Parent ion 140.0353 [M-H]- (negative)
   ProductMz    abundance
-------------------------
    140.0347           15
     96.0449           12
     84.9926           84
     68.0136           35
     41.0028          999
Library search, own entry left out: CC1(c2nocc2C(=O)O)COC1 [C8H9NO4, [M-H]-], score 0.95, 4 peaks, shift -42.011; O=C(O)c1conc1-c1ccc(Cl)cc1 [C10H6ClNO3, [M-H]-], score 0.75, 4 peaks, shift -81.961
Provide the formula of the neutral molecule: C6H7NO3
Precursor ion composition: C6H6NO3-
DBE: 4
Putative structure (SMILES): CCc1nocc1C(=O)O
Instrument: Orbitrap ID-X
Collision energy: NCE 20
